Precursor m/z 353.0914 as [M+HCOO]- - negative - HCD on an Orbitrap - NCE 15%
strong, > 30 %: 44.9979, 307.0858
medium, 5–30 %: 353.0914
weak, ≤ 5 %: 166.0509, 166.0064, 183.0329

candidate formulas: C12H20O7S (+0.7 ppm), C15H17ClN2O3 (+1.4 ppm), C7H15F3N4O6 (-3.8 ppm), C11H15F3N4OS (+4.3 ppm), C11H10F2N8O (-4.4 ppm); 27 CHNOPSFCl formulas within 5 ppm
formula: C15H17ClN2O3
fragments: 307.0858 C15H16ClN2O3-
groups: alcohol, urea, benzene ring, furan, aryl chloride
smiles: O=C(NCCC(O)c1ccco1)NCc1ccc(Cl)cc1
